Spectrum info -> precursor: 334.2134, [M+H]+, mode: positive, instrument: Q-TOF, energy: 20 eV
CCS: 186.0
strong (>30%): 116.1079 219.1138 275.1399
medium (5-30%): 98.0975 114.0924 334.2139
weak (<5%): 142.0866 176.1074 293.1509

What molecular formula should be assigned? C18H27N3O3
Best-matching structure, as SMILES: CC(C)NC(=O)c1cccc(CNC(=O)N2CC(C)OC(C)C2)c1
